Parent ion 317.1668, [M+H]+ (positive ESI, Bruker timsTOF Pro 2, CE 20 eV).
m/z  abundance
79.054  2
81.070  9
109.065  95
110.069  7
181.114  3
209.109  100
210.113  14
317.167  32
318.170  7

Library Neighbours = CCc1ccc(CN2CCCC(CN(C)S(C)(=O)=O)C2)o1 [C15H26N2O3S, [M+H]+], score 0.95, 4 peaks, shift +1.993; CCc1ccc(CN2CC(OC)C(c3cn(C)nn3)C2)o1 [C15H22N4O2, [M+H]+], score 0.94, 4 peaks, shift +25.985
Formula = C18H21FN2O2
Smiles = CN(C(=O)C1C2CCCC21)C1CCN(c2ccccc2F)C1=O
Name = N-[1-(2-fluorophenyl)-2-oxopyrrolidin-3-yl]-N-methylbicyclo[3.1.0]hexane-6-carboxamide
